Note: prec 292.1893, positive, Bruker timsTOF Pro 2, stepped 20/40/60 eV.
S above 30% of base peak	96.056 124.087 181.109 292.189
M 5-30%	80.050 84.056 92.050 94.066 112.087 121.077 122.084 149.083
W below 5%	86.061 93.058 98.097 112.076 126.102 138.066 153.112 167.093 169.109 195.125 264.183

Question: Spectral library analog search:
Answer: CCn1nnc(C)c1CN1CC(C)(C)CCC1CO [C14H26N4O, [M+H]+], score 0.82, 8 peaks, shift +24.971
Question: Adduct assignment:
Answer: [M+H]+
Question: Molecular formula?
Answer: C13H21N7O
Question: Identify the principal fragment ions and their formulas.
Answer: 181.109 C8H13N4O+, 124.087 C6H10N3+, 96.056 C4H6N3+
Question: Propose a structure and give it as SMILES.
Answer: CCn1nnc(C)c1CN1CC(OC)C(c2c[nH]nn2)C1
